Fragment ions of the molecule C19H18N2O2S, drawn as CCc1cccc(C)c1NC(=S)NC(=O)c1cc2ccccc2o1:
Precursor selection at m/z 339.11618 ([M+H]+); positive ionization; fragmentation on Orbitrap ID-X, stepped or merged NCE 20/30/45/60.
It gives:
MZ           Abundance    assignment
--------------------------------------
44.01291     0.04         CH2NO+
89.03831     0.04         C7H5+
91.05395     0.22         C7H7+
119.04893    0.14         C8H7O+
136.11186    0.14         C9H14N+
144.08069    0.15
145.02828    0.61         C9H5O2+
162.05477    1.00         C9H8NO2+
178.06853    0.05         C10H12NS+
190.05573    0.09         C10H10N2S+
202.06827    0.02
217.07945    0.04
245.07446    0.21
246.08224    0.02
339.11589    0.29         C19H19N2O2S+
